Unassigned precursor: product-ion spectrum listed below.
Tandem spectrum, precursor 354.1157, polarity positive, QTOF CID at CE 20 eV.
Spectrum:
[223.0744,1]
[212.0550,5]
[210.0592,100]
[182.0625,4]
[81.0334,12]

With [M+H]+ as the ion type, we get M = 354.1157 - 1.0073 = 353.1084.
Elemental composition C20H19NO3S (-0.4 ppm, RDBE 12), picked from 85 formulas within 10 ppm.
Observed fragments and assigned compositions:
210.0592 C10H12NO2S+, loss of C10H8O
182.0625 C9H12NOS+, loss of C11H8O2
81.0334 C5H5O+, loss of C15H15NO2S
Suggested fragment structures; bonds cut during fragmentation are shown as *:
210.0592 *Cc1ccc(C(=O)N2CCSCC2)o1
81.0334 *Cc1ccc(*)o1
Identified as O=C(c1ccc(COc2ccc3ccccc3c2)o1)N1CCSCC1 (molecular formula C20H19NO3S).
